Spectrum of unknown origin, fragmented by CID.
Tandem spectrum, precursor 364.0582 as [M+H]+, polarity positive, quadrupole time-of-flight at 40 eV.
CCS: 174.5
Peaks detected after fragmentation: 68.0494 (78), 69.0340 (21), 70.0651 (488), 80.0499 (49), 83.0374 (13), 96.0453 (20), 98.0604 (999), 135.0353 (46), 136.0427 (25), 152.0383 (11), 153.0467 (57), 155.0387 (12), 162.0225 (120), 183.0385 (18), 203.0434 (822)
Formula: C13H12F3N3O4S
Smiles: CN1CCC(c2nc(-c3cc(OC(F)F)ccc3F)no2)S1(=O)=O
Name: 5-{3-[5-(difluoromethoxy)-2-fluorophenyl]-1,2,4-oxadiazol-5-yl}-2-methyl-1lambda6,2-thiazolidine-1,1-dione
